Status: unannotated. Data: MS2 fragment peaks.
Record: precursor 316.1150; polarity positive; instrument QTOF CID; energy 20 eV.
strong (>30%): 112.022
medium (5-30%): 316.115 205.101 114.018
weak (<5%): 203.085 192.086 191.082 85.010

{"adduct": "[M+H]+", "formula": "C13H21N3O2S2", "smiles": "Cc1ncsc1CNC1CCN(S(=O)(=O)C2CC2)CC1", "name": "1-(cyclopropanesulfonyl)-N-[(4-methyl-1,3-thiazol-5-yl)methyl]piperidin-4-amine"}
